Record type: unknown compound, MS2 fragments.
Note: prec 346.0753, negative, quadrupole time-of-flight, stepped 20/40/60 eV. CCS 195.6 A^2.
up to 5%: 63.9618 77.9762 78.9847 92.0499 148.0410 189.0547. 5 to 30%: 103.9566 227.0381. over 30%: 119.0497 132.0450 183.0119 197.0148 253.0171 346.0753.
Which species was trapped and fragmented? [M-H]-. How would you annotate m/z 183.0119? C8H7O3S-. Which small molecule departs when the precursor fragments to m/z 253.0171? C6H7N. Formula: C17H17NO5S. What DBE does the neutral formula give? 10. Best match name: 2-[(2,3-dihydro-1,4-benzodioxin-5-yl)methanesulfonyl]-N-phenylacetamide. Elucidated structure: O=C(CS(=O)(=O)Cc1cccc2c1OCCO2)Nc1ccccc1.
